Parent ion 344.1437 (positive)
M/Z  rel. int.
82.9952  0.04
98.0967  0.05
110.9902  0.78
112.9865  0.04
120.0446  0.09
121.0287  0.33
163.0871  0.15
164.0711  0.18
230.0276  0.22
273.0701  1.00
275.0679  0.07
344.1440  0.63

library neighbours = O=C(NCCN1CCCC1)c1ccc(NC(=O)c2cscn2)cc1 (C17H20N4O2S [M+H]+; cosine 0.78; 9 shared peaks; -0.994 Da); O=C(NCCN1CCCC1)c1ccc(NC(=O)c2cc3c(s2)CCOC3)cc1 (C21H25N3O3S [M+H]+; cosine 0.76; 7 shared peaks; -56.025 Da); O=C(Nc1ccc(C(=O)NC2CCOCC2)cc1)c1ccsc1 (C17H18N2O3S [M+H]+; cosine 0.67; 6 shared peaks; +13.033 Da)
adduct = [M+H]+
candidate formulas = C16H15F2N7 (+2.1 ppm), C18H21N3O2S (+2.8 ppm), C15H22F5NS (-8.4 ppm), C15H23Cl2N5 (+9.8 ppm); 61 CHNOPSFCl formulas within 10 ppm
formula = C18H21N3O2S
fragments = 273.0701 C14H13N2O2S+, 230.0276 C12H8NO2S+, 163.0871 C9H11N2O+, 120.0446 C7H6NO+, 110.9902 C5H3OS+, 98.0967 C6H12N+, 82.9952 C4H3S+
smiles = C(=O)(Nc1ccc(C(=O)NCCN2CCCC2)cc1)c1ccsc1
instrument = Bruker timsTOF Pro 2
collision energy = stepped 20/40/60 eV
ccs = 193.2
